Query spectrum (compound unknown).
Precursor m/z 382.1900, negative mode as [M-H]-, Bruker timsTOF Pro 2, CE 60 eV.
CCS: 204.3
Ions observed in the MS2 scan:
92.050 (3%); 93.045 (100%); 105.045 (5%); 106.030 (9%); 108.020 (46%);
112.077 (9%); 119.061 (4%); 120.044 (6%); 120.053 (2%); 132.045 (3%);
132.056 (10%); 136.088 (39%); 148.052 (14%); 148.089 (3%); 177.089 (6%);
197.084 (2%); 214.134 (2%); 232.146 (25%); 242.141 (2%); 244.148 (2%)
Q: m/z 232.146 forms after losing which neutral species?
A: C7H6N2O2
Q: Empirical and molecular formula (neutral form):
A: C20H25N5O3
Q: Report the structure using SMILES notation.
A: O=C(O)c1cccc(N2CCCC(c3n[nH]cc3NC(=O)C3CCCC3)C2)n1
